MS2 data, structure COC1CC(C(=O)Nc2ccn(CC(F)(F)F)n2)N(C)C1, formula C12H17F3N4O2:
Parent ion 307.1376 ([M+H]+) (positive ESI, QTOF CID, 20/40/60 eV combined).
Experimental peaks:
high: 82.066 [C5H8N+] 114.092 [C6H12NO+] 307.139 [C12H18F3N4O2+]
Collision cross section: 162.3
